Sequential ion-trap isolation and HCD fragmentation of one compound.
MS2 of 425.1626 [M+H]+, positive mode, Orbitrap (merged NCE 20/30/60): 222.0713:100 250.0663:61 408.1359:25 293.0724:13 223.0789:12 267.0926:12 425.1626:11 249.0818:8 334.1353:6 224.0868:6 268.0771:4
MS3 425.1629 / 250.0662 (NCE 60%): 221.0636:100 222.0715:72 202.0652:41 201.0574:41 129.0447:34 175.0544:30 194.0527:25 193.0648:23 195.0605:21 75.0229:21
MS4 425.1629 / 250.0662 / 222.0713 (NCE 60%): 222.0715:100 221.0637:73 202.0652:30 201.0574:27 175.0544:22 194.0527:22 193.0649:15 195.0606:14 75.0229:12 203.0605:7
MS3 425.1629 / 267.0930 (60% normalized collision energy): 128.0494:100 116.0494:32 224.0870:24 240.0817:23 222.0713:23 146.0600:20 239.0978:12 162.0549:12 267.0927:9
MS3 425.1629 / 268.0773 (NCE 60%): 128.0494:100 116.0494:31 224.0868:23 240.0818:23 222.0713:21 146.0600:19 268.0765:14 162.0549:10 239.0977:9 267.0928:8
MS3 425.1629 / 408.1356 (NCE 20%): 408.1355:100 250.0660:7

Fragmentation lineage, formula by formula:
C22H22FN4O4+, minus C6H13N3O3 gives C16H9FNO+, minus CO gives C15H9FN+
C22H22FN4O4+, minus C6H10N2O3 gives C16H12FN2O+
C22H22FN4O4+, minus H3N gives C22H19FN3O4+
1. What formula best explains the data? C22H21FN4O4
2. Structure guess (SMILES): NC(=O)NCCCC(NC(=O)c1cc(-c2ccc(F)cc2)nc2ccccc12)C(=O)O
3. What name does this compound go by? EiM08-22274
